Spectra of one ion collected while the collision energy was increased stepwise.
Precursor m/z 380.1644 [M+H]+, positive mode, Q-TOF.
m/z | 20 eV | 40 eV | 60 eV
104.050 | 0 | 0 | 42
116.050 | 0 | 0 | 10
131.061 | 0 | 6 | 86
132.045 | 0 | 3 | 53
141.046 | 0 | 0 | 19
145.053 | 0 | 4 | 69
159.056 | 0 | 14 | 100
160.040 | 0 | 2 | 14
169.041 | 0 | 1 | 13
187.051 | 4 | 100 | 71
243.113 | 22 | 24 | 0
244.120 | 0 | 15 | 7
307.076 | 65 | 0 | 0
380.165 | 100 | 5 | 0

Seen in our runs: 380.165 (C18H26N3O4S+) tops the low-energy scan, 159.056 (C9H7N2O+) tops the high-energy scan.
1. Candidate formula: C18H25N3O4S
2. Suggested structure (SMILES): CCN(CC)S(=O)(=O)c1ccc2nc(O)cc(C(=O)NCC(C)C)c2c1
